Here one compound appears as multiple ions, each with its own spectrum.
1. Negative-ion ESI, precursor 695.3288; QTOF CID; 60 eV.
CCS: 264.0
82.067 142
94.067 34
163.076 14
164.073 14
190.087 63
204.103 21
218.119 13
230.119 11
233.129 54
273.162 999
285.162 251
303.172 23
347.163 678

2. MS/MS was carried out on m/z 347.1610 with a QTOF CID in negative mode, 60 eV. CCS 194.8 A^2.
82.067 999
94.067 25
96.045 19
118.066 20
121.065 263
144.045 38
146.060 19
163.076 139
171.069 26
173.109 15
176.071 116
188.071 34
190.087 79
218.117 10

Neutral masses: 348.1680 from 695.3288 as [2M-H]-, 348.1683 from 347.1610 as [M-H]-.
Formula	C18H24N2O5
Fragments	from the [2M-H]- precursor, 347.163 C18H23N2O5-; 285.162 C17H21N2O2-; 273.162 C16H21N2O2-; 190.087 C11H12NO2-; 82.067 C5H8N-
Smiles	COCc1ccc(C(=O)N2CCN(C3(C(=O)O)CCOC3)CC2)cc1
